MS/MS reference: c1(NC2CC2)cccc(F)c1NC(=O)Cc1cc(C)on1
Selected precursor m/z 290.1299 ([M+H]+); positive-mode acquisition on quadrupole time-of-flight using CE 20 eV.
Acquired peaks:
167.0975, 100 (C9H12FN2+)
124.0403, 25 (C6H6NO2+)
272.1160, 16 (C15H15FN3O+)
177.0827, 11 (C10H10FN2+)
273.1265, 8
96.0473, 8
201.0920, 3
